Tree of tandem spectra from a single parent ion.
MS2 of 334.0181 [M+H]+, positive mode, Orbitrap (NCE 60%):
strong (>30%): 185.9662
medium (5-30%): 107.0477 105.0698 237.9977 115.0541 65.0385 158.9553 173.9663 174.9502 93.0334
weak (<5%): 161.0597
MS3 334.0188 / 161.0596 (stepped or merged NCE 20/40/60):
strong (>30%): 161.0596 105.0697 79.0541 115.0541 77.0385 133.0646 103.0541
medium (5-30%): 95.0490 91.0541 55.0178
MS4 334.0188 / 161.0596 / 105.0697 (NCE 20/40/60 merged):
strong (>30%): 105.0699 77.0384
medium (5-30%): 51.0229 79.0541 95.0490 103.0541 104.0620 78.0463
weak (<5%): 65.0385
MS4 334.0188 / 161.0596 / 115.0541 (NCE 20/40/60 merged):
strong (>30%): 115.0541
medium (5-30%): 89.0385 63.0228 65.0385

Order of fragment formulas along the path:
C14H13BrN3O2+, minus C4H4BrN3 gives C10H9O2+, minus C2O2 gives C8H9+
C14H13BrN3O2+, minus C4H4BrN3 gives C10H9O2+, minus CH2O2 gives C9H7+
{"formula": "C14H12BrN3O2", "smiles": "Brc1cnc(NCC(c2ccco2)c2ccco2)nc1"}
